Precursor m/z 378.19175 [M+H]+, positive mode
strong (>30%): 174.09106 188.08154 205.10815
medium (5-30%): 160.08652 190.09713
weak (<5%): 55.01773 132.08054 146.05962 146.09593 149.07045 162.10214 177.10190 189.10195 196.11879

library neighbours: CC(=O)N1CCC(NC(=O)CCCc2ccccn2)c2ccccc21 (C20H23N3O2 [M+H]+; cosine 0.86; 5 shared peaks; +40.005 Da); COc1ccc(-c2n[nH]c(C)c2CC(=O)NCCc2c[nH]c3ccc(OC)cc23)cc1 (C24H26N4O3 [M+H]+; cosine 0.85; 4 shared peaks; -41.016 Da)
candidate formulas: C21H31NOS2 (-0.6 ppm), C17H28FNO7 (-1.3 ppm), C21H23N5O2 (-1.9 ppm), C10H25F2N7O6 (+2.7 ppm), C15H29Cl2N7 (-4.4 ppm); 32 CHNOPSFCl formulas within 5 ppm
formula: C21H23N5O2
fragments: 205.10815 C10H13N4O+; 190.09713 C10H12N3O+; 189.10195 C11H13N2O+; 188.08154 C10H10N3O+; 174.09106 C11H12NO+; 160.08652 C9H10N3+; 55.01773 C3H3O+
smiles: Cc1nc2c(cc1C(=O)NC(C)c1ccc3c(c1)CCC(=O)N3)c(C)nn2C
instrument: Orbitrap ID-X
collision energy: NCE 45%
